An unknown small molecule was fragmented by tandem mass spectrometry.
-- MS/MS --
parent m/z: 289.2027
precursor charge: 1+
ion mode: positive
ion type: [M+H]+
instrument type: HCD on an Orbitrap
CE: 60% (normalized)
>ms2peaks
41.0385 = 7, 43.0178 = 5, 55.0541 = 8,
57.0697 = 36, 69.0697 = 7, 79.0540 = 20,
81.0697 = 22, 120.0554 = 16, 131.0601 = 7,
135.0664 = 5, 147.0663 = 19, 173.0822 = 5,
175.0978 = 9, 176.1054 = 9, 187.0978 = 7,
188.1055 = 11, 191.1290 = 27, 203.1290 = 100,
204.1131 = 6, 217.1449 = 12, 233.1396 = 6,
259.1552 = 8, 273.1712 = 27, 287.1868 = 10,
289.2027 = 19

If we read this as [M+H]+, the neutral should be 289.2027 - 1.0073 = 288.1954 Da.
For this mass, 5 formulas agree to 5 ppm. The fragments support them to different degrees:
C16H24N4O +1.4 ppm, 100%
C13H25FN4O2 -2.5 ppm, 36%
C16H32S2 +3.1 ppm, 33%
C14H29N2O2P -4.3 ppm, 27%
C15H29ClN2O -4.9 ppm, 22%
Selected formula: C16H24N4O (error +1.4 ppm, RDBE 7).
Given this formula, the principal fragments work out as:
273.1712 C15H21N4O+, loss of CH4
203.1290 C11H15N4+, loss of C5H10O
191.1290 C10H15N4+, loss of C6H10O
81.0697 C6H9+, loss of C10H16N4O
57.0697 C4H9+, loss of C12H16N4O; butyl cation
Candidate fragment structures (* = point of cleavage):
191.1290 *N(*)c1nccn2nc(C(C)(C)C)cc12
57.0697 *C(C)(C)C
The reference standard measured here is (1-{2-tert-butylpyrazolo[1,5-a]pyrazin-4-yl}piperidin-4-yl)methanol, C16H24N4O, CC(C)(C)c1cc2c(N3CCC(CO)CC3)nccn2n1.
